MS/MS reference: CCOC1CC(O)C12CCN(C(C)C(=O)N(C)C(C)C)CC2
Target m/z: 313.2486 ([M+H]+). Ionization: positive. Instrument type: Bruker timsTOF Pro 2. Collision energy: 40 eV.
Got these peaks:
140.108 <12>[C8H14NO+] 166.123 <2>[C10H16NO+] 168.139 <6>[C10H18NO+] 212.165 <100>[C12H22NO2+]
